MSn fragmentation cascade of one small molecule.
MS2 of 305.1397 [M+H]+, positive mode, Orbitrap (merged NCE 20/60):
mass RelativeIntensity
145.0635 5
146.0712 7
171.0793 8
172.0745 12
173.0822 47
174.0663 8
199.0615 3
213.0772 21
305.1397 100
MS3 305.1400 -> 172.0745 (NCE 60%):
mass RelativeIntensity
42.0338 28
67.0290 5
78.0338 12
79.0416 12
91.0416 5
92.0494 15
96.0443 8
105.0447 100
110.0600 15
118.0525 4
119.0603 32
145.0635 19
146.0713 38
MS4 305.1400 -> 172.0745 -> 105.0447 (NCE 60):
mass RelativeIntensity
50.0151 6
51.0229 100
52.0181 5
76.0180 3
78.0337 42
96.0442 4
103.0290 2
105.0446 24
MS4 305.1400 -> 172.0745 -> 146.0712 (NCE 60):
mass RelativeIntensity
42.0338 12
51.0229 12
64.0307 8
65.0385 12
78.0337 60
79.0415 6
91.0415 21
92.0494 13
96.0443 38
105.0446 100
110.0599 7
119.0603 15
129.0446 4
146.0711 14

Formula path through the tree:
C18H17N4O+ -(C9H9O)-> C9H8N4+ -(CN)-> C8H8N3+
{"formula": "C18H16N4O", "smiles": "O=C(CCc1ccccc1)Nc1cnc(-c2cccnc2)nc1", "name": "3-PHENYL-N-[2-(PYRIDIN-3-YL)PYRIMIDIN-5-YL]PROPANAMIDE"}
